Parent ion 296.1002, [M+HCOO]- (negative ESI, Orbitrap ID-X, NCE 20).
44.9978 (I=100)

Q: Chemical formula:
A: C10H13N5O3
Q: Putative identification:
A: 2'-deoxyadenosine
Q: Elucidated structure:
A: Nc1ncnc2c1ncn2C1CC(O)C(CO)O1
Q: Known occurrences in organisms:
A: Homo sapiens, Escherichia coli and 1 more
